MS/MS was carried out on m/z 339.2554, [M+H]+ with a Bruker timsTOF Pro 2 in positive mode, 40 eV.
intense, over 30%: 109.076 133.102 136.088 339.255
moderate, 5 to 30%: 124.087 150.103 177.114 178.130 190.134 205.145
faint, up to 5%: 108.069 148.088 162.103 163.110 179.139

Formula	C21H30N4
Fragments	177.114 C9H13N4+, 150.103 C8H12N3+, 136.088 C7H10N3+, 133.102 C10H13+, 109.076 C6H9N2+
Smiles	Cc1cc(N2CCC(NCc3cc(C)c(C)cc3C)CC2)nc(C)n1
